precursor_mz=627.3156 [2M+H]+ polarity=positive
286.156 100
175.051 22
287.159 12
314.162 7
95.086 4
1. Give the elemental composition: C16H19N5O2
2. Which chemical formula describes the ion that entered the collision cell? C32H39N10O4+
3. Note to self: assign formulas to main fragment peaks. 314.162 C16H20N5O2+; 95.086 C7H11+
4. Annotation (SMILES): c1(-n2cnnn2)cc(C(=O)N2CCC3(CCC3)C2)ccc1OC
5. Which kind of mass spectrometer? Bruker timsTOF Pro 2
6. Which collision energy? 40 eV
7. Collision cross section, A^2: 251.3
